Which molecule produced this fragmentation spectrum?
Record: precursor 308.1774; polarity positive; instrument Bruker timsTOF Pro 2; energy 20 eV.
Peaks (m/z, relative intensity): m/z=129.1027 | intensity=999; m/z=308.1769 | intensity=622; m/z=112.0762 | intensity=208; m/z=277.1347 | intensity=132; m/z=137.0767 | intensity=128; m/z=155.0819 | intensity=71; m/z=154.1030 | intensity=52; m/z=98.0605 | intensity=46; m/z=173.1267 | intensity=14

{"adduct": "[M+H]+", "neutral_mass": "307.1696", "precursor_ion": "C16H23FN3O2+", "formula": "C16H22FN3O2", "groups": "lactam, urea, benzene ring, aryl fluoride", "smiles": "O=C1CCC(NC(=O)NCCc2ccc(F)cc2C)CN1C"}
